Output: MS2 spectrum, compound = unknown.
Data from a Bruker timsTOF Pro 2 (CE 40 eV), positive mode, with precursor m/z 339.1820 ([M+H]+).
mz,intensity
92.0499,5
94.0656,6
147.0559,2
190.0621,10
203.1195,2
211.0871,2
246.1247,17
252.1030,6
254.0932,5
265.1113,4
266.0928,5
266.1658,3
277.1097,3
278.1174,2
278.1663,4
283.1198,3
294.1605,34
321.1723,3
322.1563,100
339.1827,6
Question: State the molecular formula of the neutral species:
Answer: C19H22N4O2
Question: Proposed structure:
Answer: Cc1cccc(C(=O)Nc2ccc(C(N)=O)c(N3CCCCC3)c2)n1
Question: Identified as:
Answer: N-[4-carbamoyl-3-(piperidin-1-yl)phenyl]-6-methylpyridine-2-carboxamide
